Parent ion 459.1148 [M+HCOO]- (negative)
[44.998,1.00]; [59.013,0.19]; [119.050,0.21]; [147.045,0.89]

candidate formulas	C18H13F3N8O (+0.4 ppm), C18H22O11 (+0.9 ppm), C19H18N4O7 (-2.3 ppm), C10H20F2N10O2S2 (-3.4 ppm), C11H24FN8O2PS2 (-4.7 ppm); 112 CHNOPSFCl formulas within 5 ppm
formula	C18H22O11
fragments	147.045 C9H7O2-; 119.050 C8H7O-; 59.013 C2H3O2-; 44.998 CHO2-
diagnostic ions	59.013 = acetate or sugar cross-ring ion
class	Organooxygen compounds / Carbohydrates and carbohydrate conjugates
np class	Terpenoids; Monoterpenoids
groups	ester; lactone; alcohol; glycoside
smiles	CC(=O)OCC1=CC2OC(=O)C3=COC(OC4OC(CO)C(O)C(O)C4O)C1C32
name	Asperuloside
main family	Rubiaceae
instrument	Orbitrap ID-X
collision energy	60% (normalized)
